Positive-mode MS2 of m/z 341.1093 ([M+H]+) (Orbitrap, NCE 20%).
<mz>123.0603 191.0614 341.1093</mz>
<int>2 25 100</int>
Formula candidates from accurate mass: C19H14F2N2O2 (-0.9 ppm), C8H16F4N4O6 (+4.2 ppm), C16H15F3N2O3 (-4.3 ppm), C7H17F4N6O3P (-4.6 ppm); 45 CHNOPSFCl formulas within 5 ppm. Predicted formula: C19H14F2N2O2. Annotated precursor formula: C19H15F2N2O2+. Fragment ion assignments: 191.0614 C10H8FN2O+. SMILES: CC(C(=O)c1ccc(F)cc1)n1cnc(-c2ccc(F)cc2)cc1=O.
